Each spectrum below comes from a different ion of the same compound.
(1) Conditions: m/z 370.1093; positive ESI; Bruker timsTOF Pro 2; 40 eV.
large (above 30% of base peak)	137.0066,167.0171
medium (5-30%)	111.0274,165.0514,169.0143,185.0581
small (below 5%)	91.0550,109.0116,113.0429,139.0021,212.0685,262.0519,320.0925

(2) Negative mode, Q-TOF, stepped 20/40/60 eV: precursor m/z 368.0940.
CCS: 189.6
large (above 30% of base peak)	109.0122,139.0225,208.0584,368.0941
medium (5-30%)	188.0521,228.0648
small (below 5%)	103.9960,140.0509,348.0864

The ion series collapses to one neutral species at 369.1020 from 370.1093 as [M+H]+; 369.1013 from 368.0940 as [M-H]-.
Formula	C18H18F3NO2S
Fragments	from the [M+H]+ precursor, 262.0519 C11H11F3NOS+, 185.0581 C10H8F3+, 167.0171 C8H7O2S+, 165.0514 C10H7F2+
Name	N-(1,1,1-trifluoro-4-phenylbutan-2-yl)-4H,6H,7H-thieno[3,2-c]pyran-2-carboxamide
Smiles	C1Cc2sc(C(=O)NC(CCc3ccccc3)C(F)(F)F)cc2CO1
